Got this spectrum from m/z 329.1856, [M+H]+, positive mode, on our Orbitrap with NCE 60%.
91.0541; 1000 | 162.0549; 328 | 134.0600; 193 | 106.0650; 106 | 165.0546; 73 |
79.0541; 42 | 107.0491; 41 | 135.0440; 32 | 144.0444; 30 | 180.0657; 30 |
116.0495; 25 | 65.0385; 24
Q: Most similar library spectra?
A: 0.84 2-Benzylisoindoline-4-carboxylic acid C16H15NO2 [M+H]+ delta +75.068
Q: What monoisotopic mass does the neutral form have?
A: 328.1787
Q: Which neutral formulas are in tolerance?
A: C17H26F2N2S (-0.5 ppm), C19H24N2O3 (-1.1 ppm), C15H28F3O2P (+1.3 ppm), C13H30Cl2N4O (-4.1 ppm), C19H27ClF2 (+4.2 ppm); 18 CHNOPSFCl formulas within 5 ppm
Q: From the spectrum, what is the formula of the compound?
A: C19H24N2O3
Q: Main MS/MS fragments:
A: 165.0546 C9H9O3+, 162.0549 C9H8NO2+, 135.0440 C8H7O2+, 134.0600 C8H8NO+, 107.0491 C7H7O+, 106.0650 C7H8N+, 91.0541 C7H7+, 79.0541 C6H7+
Q: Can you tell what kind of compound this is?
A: Benzoic acids and derivatives
Q: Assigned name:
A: labetalol
Q: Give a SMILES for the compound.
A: C(NC(C)CCc1ccccc1)C(O)c1ccc(O)c(C(N)=O)c1
